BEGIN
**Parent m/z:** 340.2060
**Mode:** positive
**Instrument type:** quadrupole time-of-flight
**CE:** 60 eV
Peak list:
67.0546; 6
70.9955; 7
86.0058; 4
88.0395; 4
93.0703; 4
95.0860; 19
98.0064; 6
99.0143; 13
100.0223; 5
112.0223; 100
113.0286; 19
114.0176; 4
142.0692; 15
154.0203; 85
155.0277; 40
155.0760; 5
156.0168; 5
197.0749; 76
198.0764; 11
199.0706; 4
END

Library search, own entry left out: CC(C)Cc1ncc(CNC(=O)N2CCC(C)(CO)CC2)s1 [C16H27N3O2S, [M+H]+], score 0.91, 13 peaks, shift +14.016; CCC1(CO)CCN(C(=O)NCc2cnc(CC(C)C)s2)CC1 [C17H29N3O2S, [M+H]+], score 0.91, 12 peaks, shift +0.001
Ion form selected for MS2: [M+H]+
Monoisotopic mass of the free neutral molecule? 339.1980
Suggest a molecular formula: C17H29N3O2S
IHD? 5
Canonical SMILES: CC(C)Cc1ncc(CNC(=O)N(C)CC2CCCCC2O)s1
